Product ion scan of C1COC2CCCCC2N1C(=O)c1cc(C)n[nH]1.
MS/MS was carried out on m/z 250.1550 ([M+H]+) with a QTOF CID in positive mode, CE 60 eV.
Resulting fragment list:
strong (>30%): 109.0399 [C5H5N2O+]
medium (5-30%): 108.0558 [C5H6N3+]
weak (<5%): 81.0448 [C4H5N2+] 81.0699 [C6H9+]
